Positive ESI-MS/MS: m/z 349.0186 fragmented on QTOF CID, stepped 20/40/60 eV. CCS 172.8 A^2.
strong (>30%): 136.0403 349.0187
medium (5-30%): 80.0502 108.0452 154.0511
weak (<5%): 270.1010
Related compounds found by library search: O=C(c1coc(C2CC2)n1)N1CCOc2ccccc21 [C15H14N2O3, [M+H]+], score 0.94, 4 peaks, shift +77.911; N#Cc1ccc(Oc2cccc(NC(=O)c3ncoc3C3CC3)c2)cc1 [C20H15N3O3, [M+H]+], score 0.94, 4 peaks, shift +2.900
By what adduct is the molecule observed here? [M+H]+
Monoisotopic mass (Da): 348.0110
Elemental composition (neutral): C15H13BrN2O3
What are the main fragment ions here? 270.1010 C15H14N2O3+, 136.0403 C7H6NO2+, 108.0452 C6H6NO+, 80.0502 C5H6N+
Candidate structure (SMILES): c1ccc2c(c1Br)OCCN2C(=O)c1coc(C2CC2)n1
Name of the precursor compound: 8-bromo-4-(2-cyclopropyl-1,3-oxazole-4-carbonyl)-3,4-dihydro-2H-1,4-benzoxazine
